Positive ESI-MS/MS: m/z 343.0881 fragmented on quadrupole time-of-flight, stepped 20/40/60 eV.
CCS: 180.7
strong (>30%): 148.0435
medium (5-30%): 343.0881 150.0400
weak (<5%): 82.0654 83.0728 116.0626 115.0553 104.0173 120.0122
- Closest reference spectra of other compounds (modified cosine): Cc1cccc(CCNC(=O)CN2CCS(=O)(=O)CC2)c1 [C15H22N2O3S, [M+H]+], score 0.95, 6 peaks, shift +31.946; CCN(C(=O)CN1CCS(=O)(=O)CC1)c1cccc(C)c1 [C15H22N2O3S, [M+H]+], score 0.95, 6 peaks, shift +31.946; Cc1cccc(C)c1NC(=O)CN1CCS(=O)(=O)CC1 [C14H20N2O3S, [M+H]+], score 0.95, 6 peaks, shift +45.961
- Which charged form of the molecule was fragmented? [M+H]+
- Provide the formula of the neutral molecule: C15H19ClN2O3S
- Top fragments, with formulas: 148.0435 C5H10NO2S+, 82.0654 C5H8N+
- What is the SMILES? O=C(CN1CCS(=O)(=O)CC1)NC1(c2cccc(Cl)c2)CC1
